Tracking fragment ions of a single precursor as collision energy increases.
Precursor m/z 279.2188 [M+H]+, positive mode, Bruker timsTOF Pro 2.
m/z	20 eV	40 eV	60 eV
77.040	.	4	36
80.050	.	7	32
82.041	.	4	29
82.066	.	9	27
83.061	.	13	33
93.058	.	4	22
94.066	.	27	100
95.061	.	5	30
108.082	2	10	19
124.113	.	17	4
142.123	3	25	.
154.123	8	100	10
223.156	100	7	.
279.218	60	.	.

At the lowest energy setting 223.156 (C11H19N4O+) is the base peak; at the highest, 94.066 (C6H8N+) is.
Q: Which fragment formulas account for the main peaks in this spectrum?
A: 223.156 C11H19N4O+; 154.123 C9H16NO+; 142.123 C8H16NO+; 124.113 C8H14N+; 108.082 C7H10N+; 95.061 C5H7N2+; 94.066 C6H8N+; 93.058 C6H7N+
Q: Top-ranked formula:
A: C15H26N4O
Q: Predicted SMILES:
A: CC1CN(Cc2cn(C(C)(C)C)nn2)CC(C2CC2)O1
